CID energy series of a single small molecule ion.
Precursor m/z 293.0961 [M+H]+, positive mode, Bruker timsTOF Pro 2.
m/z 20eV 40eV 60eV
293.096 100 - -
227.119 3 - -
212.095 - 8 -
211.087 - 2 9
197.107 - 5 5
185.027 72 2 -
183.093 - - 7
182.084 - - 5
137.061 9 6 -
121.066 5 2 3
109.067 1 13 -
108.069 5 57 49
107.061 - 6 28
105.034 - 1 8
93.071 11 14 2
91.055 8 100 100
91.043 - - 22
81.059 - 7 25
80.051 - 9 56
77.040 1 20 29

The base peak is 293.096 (C14H17N2O3S+) when the collision energy is low and 91.055 (C7H7+) when it is high.
Question: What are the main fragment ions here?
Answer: 185.027 C8H9O3S+, 108.069 C6H8N2+, 107.061 C6H7N2+, 93.071 C7H9+, 91.055 C7H7+, 91.043 C6H5N+, 80.051 C5H6N+, 77.040 C6H5+
Question: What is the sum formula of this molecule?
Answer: C14H16N2O3S
Question: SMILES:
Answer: COc1ccc(C)cc1S(=O)(=O)Nc1ncccc1C
